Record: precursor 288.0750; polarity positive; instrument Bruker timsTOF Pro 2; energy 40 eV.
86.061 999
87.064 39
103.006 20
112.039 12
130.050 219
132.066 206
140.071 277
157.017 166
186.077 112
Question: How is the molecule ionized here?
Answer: [M+H]+
Question: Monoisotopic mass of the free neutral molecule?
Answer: 287.0673
Question: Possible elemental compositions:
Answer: C11H14ClN3O4 (+1.5 ppm), C12H15ClFN3S (+6.3 ppm), C12H12F3N3S (-9.3 ppm); 41 CHNOPSFCl formulas within 10 ppm
Question: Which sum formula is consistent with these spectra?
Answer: C11H14ClN3O4
Question: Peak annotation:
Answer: 157.017 C6H6ClN2O+, 140.071 C7H10NO2+, 132.066 C5H10NO3+, 130.050 C5H8NO3+, 86.061 C4H8NO+
Question: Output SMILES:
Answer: O=C(O)C1COCCN1C(=O)CCn1cc(Cl)cn1
